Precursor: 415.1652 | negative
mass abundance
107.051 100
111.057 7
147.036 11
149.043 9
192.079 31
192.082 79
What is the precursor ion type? [M+HCOO]-. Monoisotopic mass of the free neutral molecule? 370.1675. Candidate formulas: C16H26N4O4S (-1.3 ppm), C14H20F2N8O2 (-2.0 ppm), C9H23F5N8S (-4.5 ppm), C19H30O3S2 (+9.1 ppm); 73 CHNOPSFCl formulas within 10 ppm. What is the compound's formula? C16H26N4O4S. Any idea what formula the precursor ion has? C17H27N4O6S-. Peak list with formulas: 111.057 C5H7N2O-; 107.051 C7H7O-. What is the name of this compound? 4-(dimethylsulfamoyl)-N-[2-(3-methylphenoxy)ethyl]piperazine-1-carboxamide. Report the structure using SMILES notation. Cc1cccc(OCCNC(=O)N2CCN(S(=O)(=O)N(C)C)CC2)c1. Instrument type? Bruker timsTOF Pro 2. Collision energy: 40 eV. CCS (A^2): 199.3.
